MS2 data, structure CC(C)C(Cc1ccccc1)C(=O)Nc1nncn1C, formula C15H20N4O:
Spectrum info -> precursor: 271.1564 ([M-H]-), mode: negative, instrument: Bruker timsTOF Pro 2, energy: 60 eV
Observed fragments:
strong (>30%): 109.0414
medium (5-30%): 83.0366 [C2H3N4-] 97.0561
